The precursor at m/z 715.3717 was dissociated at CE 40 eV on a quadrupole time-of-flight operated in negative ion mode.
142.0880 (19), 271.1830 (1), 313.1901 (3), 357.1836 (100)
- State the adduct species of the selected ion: [2M-H]-
- Molecular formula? C20H26N2O4
- What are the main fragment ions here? 357.1836 C20H25N2O4-; 142.0880 C7H12NO2-
- Proper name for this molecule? 1-[2-(2-acetyl-1,2,3,4-tetrahydroisoquinolin-1-yl)acetyl]-5,5-dimethylpyrrolidine-3-carboxylic acid
- What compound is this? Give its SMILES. CC(=O)N1CCc2ccccc2C1CC(=O)N1CC(C(=O)O)CC1(C)C
